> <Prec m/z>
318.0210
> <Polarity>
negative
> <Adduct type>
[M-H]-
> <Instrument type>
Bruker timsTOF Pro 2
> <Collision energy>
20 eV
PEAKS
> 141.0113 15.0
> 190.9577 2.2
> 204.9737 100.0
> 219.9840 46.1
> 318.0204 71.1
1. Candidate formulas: C12H14ClNO5S (+0.5 ppm), C13H9F4NO2S (-2.3 ppm), C7H9ClF3N5O4 (-3.9 ppm), C10H13ClF3NO3S (+8.1 ppm); 80 CHNOPSFCl formulas within 10 ppm
2. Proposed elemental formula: C12H14ClNO5S
3. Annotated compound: 2-(4-chloro-2-methoxybenzenesulfonamido)pent-4-enoic acid
4. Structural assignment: C=CCC(NS(=O)(=O)c1ccc(Cl)cc1OC)C(=O)O
